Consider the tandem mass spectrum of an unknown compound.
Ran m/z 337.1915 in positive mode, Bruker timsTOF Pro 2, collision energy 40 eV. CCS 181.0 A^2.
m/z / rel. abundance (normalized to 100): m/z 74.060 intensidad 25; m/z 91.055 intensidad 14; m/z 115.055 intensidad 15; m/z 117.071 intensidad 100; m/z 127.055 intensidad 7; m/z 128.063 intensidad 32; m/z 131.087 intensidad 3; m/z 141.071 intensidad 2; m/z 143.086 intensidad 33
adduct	[M+H]+
formula	C21H24N2O2
name	3-({bicyclo[4.2.0]octa-1,3,5-trien-7-yl}methyl)-1-(2-phenyloxan-4-yl)urea
smiles	O=C(NCC1Cc2ccccc21)NC1CCOC(c2ccccc2)C1
